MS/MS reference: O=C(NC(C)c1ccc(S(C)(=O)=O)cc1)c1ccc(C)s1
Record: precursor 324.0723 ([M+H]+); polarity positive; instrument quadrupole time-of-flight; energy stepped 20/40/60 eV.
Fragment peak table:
| m/z | rel. int. | ion |
|---|---|---|
| 142.0327 | 100 | C6H8NOS+ |
| 125.0061 | 83 | C6H5OS+ |
| 121.0653 | 75 |  |
| 183.0483 | 41 | C9H11O2S+ |
| 99.0268 | 29 | C5H7S+ |
| 77.0387 | 22 | C6H5+ |
| 103.0546 | 22 | C8H7+ |
| 324.0722 | 19 | C15H18NO3S2+ |
| 91.0548 | 17 | C7H7+ |
| 93.0704 | 13 |  |
| 97.0111 | 5 | C5H5S+ |
| 185.0446 | 3 |  |
| 65.0385 | 2 |  |
CCS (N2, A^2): 181.5
